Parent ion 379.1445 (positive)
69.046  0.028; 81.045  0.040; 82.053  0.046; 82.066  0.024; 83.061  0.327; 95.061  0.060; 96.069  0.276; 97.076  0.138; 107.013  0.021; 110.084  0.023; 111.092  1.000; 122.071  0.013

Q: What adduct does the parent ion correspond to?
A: [M+H]+
Q: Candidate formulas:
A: C17H22N4O4S (+2.8 ppm), C10H22F3N6O4P (-5.3 ppm), C15H21F3N4O2S (+9.2 ppm), C15H22N8S2 (-9.7 ppm); 127 CHNOPSFCl formulas within 10 ppm
Q: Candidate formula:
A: C17H22N4O4S
Q: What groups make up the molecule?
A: tertiary amine, sulfonamide, benzene ring, piperazine, imidazole
Q: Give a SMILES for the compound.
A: CCN1CCN(S(=O)(=O)c2cccc3c2OCCO3)CC1c1ncc[nH]1
Q: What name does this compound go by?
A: 4-(2,3-dihydro-1,4-benzodioxine-5-sulfonyl)-1-ethyl-2-(1H-imidazol-2-yl)piperazine
Q: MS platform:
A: Bruker timsTOF Pro 2
Q: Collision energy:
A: 60 eV
Q: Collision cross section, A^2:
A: 183.4
